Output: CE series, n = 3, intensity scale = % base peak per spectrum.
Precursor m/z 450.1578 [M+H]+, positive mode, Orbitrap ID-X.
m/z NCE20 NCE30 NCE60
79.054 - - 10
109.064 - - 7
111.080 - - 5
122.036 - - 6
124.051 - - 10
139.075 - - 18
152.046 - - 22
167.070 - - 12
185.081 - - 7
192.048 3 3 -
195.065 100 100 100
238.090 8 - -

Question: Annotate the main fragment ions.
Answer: 195.065 C10H11O4+, 167.070 C9H11O3+, 152.046 C8H8O3+, 139.075 C8H11O2+
Question: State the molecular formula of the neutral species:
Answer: C22H27NO7S
Question: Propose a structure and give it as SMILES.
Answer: CCOC(=O)c1c(NC(=O)c2cc(OC)c(OC)c(OC)c2)sc2c1CC(C)(C)OC2
